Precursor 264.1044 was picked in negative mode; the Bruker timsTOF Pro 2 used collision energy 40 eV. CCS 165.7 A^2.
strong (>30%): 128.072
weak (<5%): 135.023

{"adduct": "[M-H]-", "candidate_formulas": "C14H16FNO3 (+1.0 ppm), C10H15N7S (+2.7 ppm), C8H17FN5O2P (+4.9 ppm), C14H19NO2S (-7.4 ppm); 16 CHNOPSFCl formulas within 10 ppm", "formula": "C14H16FNO3", "precursor_ion": "C14H15FNO3-", "fragments": "128.072 C6H10NO2-", "smiles": "O=C(Cc1cccc(F)c1)NC1(C(=O)O)CCCC1"}
